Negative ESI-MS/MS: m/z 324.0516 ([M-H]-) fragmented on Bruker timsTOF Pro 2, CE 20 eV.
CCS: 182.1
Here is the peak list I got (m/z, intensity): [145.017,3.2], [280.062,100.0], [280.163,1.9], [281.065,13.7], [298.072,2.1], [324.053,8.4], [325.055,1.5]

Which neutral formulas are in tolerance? C17H11NO6 (+0.7 ppm), C9H19Cl2F2N3OS (-1.6 ppm), C7H18ClFN3O6P (-5.2 ppm); 82 CHNOPSFCl formulas within 10 ppm. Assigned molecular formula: C17H11NO6. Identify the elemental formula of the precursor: C17H10NO6-. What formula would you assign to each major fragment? 280.062 C16H10NO4-, 145.017 C8H3NO2-. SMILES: c1(CN2C(=O)c3ccc(C(=O)O)cc3C2=O)ccc2c(c1)OCO2. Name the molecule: 2-[(1,3-dioxaindan-5-yl)methyl]-1,3-dioxo-2,3-dihydro-1H-isoindole-5-carboxylic acid.
